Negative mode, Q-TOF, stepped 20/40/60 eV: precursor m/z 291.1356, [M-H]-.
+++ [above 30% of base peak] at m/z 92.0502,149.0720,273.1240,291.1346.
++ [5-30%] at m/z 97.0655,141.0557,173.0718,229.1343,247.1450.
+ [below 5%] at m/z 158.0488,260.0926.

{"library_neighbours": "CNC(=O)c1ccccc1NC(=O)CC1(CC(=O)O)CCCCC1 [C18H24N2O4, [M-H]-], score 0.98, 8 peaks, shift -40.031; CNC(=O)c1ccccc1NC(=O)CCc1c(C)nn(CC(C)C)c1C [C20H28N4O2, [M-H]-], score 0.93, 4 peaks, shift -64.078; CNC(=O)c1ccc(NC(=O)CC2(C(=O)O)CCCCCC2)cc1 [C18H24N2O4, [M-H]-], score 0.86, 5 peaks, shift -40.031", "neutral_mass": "292.1423", "formula": "C15H20N2O4", "fragments": "273.1240 C15H17N2O3-; 247.1450 C14H19N2O2-; 229.1343 C14H17N2O-; 173.0718 C10H9N2O-; 149.0720 C8H9N2O-; 141.0557 C7H9O3-; 97.0655 C6H9O-; 92.0502 C6H6N-", "neutral_losses": "H2O (water) to 273.1240, CO2 (carbon dioxide) to 247.1450", "smiles": "CNC(=O)c1ccccc1NC(=O)CC(C)(C)CC(=O)O"}
